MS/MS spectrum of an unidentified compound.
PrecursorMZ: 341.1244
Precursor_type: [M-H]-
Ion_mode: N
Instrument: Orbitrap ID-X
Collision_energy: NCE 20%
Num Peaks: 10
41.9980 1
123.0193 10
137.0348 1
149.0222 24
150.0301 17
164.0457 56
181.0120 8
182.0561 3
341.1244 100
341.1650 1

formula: C17H18N4O4
name: N-[(4-ETHOXYPHENYL)METHYL]-2-{3-METHYL-4-OXO-4H,5H-[1,2]OXAZOLO[5,4-D]PYRIMIDIN-5-YL}ACETAMIDE
smiles: C(NC(=O)Cn1cnc2onc(C)c2c1=O)c1ccc(OCC)cc1
